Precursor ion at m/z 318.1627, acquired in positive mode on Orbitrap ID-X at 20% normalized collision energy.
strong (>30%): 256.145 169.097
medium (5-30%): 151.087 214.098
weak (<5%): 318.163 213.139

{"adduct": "[M+H]+", "formula": "C17H23N3OS", "smiles": "CCSCc1cccc(NC(=O)c2cc(C(C)C)n(C)n2)c1"}
